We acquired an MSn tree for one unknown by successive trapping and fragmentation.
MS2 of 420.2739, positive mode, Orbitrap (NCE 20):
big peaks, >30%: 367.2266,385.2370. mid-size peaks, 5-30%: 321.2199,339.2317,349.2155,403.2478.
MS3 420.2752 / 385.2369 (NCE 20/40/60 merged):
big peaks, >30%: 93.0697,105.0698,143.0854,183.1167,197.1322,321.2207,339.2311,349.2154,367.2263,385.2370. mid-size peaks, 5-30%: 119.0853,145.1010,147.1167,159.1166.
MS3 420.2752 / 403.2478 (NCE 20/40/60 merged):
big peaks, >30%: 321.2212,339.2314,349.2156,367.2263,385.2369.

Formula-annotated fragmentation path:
C24H38NO5+, minus H5NO gives C24H33O4+
C24H38NO5+, minus H3N gives C24H35O5+
Adduct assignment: [M+NH4]+. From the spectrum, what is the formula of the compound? C24H34O5. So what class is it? Bile acids, alcohols and derivatives. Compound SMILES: C12C(=O)CC3CC(=O)CCC3(C)C1CC(=O)C1(C)C(C(C)CCC(=O)O)CCC21. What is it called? dehydrocholic acid.
